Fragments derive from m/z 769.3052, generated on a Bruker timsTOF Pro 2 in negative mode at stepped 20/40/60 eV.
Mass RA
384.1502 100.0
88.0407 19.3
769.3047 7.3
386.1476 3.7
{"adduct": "[2M-H]-", "neutral_mass": "385.1568", "formula": "C18H25ClFN3O3", "fragments": "88.0407 C3H6NO2-", "groups": "carboxylic acid; tertiary amine; urea; benzene ring; pyrrolidine; aryl fluoride; aryl chloride", "smiles": "CC(C)(C)N1CCC(NC(=O)NCCC(=O)O)C1c1ccc(Cl)c(F)c1", "name": "3-({[1-tert-butyl-2-(4-chloro-3-fluorophenyl)pyrrolidin-3-yl]carbamoyl}amino)propanoic acid"}
